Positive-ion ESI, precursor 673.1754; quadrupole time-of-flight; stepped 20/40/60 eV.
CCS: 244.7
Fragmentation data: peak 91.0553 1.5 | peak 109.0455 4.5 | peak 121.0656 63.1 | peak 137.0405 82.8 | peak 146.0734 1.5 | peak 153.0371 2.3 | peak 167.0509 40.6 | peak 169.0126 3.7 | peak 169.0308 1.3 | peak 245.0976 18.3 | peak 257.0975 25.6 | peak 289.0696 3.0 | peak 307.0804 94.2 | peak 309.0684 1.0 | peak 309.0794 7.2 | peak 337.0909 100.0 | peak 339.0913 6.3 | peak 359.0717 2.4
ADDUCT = [2M+H]+
PRECURSOR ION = C34H35F2O8S2+
FORMULA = C17H17FO4S
SMILES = COc1cccc(CS(=O)Cc2cc(F)cc3c2OCOC3)c1
NAME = 6-fluoro-8-{[(3-methoxyphenyl)methanesulfinyl]methyl}-2,4-dihydro-1,3-benzodioxine
